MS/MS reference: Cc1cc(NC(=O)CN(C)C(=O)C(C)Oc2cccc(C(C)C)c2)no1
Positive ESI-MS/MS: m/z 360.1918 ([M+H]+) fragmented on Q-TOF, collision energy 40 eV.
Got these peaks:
STRONG [30-100%] at m/z 163.1126 [C11H15O+].
MEDIUM [5-30%] at m/z 121.0653 [C8H9O+]; 119.0862 [C9H11+]; 107.0499; 91.0547 [C7H7+]; 126.0556 [C6H8NO2+]; 127.0635 [C6H9NO2+]; 99.0557 [C4H7N2O+].
WEAK [0-5%] at m/z 93.0702 [C7H9+]; 98.0603 [C5H8NO+]; 125.0717 [C6H9N2O+]; 149.0603 [C9H9O2+].
Ion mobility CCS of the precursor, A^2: 184.0
